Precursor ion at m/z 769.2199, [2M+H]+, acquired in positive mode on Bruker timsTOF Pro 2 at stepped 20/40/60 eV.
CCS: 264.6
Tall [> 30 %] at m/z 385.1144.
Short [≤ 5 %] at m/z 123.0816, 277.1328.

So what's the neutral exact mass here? 384.1068. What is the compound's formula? C16H18F2N4O3S. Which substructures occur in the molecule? lactam; sulfonamide; benzene ring; pyrazole; aryl fluoride. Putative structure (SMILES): Cn1nccc1N1CCCC(NS(=O)(=O)Cc2c(F)cccc2F)C1=O.
